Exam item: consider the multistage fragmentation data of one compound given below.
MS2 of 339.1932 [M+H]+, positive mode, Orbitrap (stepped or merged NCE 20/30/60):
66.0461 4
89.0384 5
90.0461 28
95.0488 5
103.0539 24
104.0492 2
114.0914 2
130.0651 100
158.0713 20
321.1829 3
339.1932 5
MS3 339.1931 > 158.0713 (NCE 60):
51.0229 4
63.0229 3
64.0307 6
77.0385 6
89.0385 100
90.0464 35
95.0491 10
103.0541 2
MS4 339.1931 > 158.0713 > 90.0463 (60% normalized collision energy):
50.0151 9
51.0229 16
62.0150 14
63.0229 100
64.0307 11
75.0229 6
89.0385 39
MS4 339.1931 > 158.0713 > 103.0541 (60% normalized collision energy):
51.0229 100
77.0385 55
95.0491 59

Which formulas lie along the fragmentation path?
C18H23N6O+ -(C9H15N3O)-> C9H8N3+ -(C2H2N3)-> C7H6+
C18H23N6O+ -(C9H15N3O)-> C9H8N3+ -(CHN3)-> C8H7+
Elemental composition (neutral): C18H22N6O
Canonical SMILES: n1ccn(-c2ccc(CNC3CC(Cn4cccn4)CC3O)cc2)n1
